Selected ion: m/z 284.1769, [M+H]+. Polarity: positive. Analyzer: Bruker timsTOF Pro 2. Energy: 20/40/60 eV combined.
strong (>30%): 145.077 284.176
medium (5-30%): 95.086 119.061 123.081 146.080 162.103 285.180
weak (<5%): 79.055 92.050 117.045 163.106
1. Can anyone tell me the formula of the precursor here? C17H22N3O+
2. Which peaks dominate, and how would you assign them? 162.103 C9H12N3+, 145.077 C9H9N2+, 123.081 C8H11O+, 119.061 C7H7N2+, 95.086 C7H11+
3. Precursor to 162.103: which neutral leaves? C8H10O
4. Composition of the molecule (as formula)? C17H21N3O
5. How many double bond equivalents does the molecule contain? 9
6. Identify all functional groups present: amide; pyridine; imidazole
7. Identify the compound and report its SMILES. Cc1cccc2nc(CNC(=O)C3C4CCCCC43)cn12
